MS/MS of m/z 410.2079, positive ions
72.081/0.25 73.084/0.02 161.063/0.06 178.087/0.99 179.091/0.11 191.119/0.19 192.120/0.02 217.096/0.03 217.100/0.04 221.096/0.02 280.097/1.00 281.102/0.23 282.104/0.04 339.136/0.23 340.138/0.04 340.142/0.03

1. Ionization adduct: [M+H]+
2. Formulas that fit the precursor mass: C23H27N3O4 (+1.1 ppm), C20H37Cl2NOS (+8.1 ppm), C28H27NO2 (-8.7 ppm); 88 CHNOPSFCl formulas within 10 ppm
3. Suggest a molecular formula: C23H27N3O4
4. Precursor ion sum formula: C23H28N3O4+
5. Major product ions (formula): 339.136 C19H19N2O4+, 280.097 C17H14NO3+, 191.119 C11H15N2O+, 178.087 C10H12NO2+, 72.081 C4H10N+
6. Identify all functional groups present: amide; methoxy; benzene ring; pyrrolidine
7. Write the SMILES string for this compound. COc1ccc(C(CC(=O)Nc2ccccc2C(=O)N2CCCC2)NC(C)=O)cc1
8. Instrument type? Bruker timsTOF Pro 2
9. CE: 20 eV
10. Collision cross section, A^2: 268.9
